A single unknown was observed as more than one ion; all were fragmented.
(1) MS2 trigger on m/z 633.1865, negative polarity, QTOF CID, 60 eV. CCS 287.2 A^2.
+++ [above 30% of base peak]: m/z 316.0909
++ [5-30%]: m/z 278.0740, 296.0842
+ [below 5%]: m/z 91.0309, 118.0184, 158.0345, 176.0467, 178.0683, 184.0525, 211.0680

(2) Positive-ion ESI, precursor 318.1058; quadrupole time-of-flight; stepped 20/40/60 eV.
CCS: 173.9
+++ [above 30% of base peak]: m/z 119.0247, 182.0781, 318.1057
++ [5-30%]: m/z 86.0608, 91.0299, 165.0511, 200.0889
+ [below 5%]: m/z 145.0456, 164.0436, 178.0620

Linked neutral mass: 317.0969 from 633.1865 as [2M-H]-, 317.0985 from 318.1058 as [M+H]+
formula	C16H13F2N3O2
fragments	from the [2M-H]- precursor, 316.0909 C16H12F2N3O2-, 296.0842 C16H11FN3O2-, 278.0740 C16H9FN3O-, 176.0467 C8H6N3O2-
smiles	N#Cc1cc(C(=O)N2CC(O)CC2c2cc(F)ccc2F)c[nH]1
name	4-[2-(2,5-difluorophenyl)-4-hydroxypyrrolidine-1-carbonyl]-1H-pyrrole-2-carbonitrile
